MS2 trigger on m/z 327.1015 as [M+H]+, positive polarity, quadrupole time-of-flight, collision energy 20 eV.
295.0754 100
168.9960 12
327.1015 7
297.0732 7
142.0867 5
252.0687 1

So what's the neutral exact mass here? 326.0936
Which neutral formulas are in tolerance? C14H18N2O5S (+1.8 ppm), C13H20ClFO6 (+3.0 ppm), C9H19ClF4N4S (-3.9 ppm), C14H19ClN4OS (-7.9 ppm); 76 CHNOPSFCl formulas within 10 ppm
Formula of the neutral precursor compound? C14H18N2O5S
So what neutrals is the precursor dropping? CH4O (methanol) to 295.0754
What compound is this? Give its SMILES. COC(=O)c1ccc(C(=O)NC2CCCN(C(=O)OC)C2)s1
Name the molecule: methyl 3-[5-(methoxycarbonyl)thiophene-2-amido]piperidine-1-carboxylate
